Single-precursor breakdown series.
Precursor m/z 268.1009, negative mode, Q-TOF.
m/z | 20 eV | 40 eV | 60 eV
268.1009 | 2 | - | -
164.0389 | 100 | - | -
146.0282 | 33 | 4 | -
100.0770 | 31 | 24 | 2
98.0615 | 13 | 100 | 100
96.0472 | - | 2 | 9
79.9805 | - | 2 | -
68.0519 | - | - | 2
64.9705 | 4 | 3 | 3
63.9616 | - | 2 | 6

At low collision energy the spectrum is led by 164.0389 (C5H10NO3S-); at high energy, 98.0615 (C5H8NO-) takes over.
Question: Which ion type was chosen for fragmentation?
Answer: [M-H]-
Question: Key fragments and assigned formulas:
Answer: 164.0389 C5H10NO3S-; 146.0282 C5H8NO2S-; 100.0770 C5H10NO-; 98.0615 C5H8NO-
Question: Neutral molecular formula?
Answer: C13H19NO3S
Question: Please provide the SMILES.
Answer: O=S(=O)(CCc1ccccc1)NC1CCCC1O
Question: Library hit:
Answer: N-(2-hydroxycyclopentyl)-2-phenylethane-1-sulfonamide
